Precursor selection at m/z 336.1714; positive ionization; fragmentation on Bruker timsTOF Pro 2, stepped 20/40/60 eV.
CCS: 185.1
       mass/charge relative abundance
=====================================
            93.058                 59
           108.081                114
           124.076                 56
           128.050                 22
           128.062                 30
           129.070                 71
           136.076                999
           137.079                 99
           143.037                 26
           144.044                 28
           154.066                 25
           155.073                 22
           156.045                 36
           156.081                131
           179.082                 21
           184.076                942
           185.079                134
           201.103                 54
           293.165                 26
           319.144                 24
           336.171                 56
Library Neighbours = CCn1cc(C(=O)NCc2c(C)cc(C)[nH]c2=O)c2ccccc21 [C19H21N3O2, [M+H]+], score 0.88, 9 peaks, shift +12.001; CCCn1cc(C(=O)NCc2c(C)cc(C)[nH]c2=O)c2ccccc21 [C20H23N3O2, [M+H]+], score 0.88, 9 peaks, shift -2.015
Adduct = [M+H]+
Neutral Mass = 335.1634
Candidate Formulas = C20H21N3O2 (+2.2 ppm), C12H26ClN7S (-5.3 ppm), C13H26FN5S2 (+8.2 ppm); 37 CHNOPSFCl formulas within 10 ppm
Formula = C20H21N3O2
Rdbe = 12
Smiles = C=CCn1cc(C(=O)NCc2c(C)cc(C)[nH]c2=O)c2ccccc21
